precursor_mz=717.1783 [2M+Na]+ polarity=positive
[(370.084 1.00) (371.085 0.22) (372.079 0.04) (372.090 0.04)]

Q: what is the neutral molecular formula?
C16H17N3O4S
Number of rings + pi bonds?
10
Instrument:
Bruker timsTOF Pro 2
Collision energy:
60 eV
CCS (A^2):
258.9
